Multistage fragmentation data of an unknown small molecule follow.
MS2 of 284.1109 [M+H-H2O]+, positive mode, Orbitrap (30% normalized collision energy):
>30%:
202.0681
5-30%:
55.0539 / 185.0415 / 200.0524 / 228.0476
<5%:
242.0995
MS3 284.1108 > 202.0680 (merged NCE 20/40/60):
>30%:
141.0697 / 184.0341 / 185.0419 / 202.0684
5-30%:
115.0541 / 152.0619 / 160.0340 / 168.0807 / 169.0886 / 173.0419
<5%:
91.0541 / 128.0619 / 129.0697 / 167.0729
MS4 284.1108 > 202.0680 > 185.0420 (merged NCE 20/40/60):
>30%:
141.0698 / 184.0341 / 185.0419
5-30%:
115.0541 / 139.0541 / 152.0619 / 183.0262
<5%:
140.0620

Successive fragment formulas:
C17H18NOS+ -(C5H6O)-> C12H12NS+ -(H3N)-> C12H9S+
1. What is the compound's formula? C17H19NO2S
2. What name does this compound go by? 2-cyclopropyl-N-{2-hydroxy-2-[4-(thiophen-2-yl)phenyl]ethyl}acetamide
3. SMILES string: O=C(CC1CC1)NCC(O)c1ccc(-c2cccs2)cc1
